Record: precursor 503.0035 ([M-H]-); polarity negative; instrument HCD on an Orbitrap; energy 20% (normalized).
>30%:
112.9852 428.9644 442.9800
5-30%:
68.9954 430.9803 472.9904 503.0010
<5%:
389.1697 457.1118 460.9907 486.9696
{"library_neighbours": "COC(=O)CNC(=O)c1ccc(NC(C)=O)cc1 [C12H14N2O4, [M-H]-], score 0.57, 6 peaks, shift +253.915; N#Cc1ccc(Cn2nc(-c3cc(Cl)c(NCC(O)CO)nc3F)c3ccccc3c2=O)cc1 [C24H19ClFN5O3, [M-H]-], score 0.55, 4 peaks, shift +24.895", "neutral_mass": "504.0106", "formula": "C17H15F2IN4O4", "class": "Pyridopyrimidines / Pyrido2,3-dpyrimidines", "smiles": "Cn1c(=O)c(F)c(Nc2ccc(I)cc2F)c2c(=O)n(CC(O)CO)cnc21"}
